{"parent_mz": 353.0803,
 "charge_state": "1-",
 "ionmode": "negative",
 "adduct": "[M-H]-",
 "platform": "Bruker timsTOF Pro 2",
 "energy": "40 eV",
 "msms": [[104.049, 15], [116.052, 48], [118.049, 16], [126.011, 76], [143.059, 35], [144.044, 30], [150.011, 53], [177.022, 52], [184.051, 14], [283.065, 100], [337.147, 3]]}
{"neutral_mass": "354.0884", "formula": "C18H15ClN4O2", "fragments": "184.051 C10H6N3O-, 177.022 C9H6ClN2-, 144.044 C9H6NO-, 116.052 C8H6N-, 104.049 C7H6N-", "smiles": "NC(=O)C(NC(=O)c1cnn(-c2ccccc2Cl)c1)c1ccccc1"}
